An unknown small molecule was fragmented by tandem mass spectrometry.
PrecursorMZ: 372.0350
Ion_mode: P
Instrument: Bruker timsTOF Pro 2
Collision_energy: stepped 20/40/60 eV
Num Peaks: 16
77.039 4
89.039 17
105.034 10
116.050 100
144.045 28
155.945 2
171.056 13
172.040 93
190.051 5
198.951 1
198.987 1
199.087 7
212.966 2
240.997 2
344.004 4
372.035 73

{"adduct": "[M+H]+", "formula": "C17H14BrN3O2", "smiles": "c1(Br)ccc(N(CC)C(=O)c2coc(-c3ccccc3)n2)nc1", "name": "N-(5-bromopyridin-2-yl)-N-ethyl-2-phenyl-1,3-oxazole-4-carboxamide"}
